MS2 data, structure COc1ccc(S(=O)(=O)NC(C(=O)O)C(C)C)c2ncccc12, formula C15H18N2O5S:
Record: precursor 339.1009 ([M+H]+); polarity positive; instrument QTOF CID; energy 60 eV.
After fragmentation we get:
abundant (>30%): 146.061 [C9H8NO+],143.037,158.061 [C10H8NO+],131.037,115.042 [C8H5N+]
less abundant (5-30%): 174.056,128.050 [C9H6N+],103.054,117.057 [C8H7N+],77.039 [C6H5+],91.054,101.039,118.065 [C8H8N+],103.042,130.065 [C9H8N+]
low abundance (<5%): 114.034 [C8H4N+],89.038,206.027 [C10H8NO2S+]
Ion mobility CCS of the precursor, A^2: 171.3
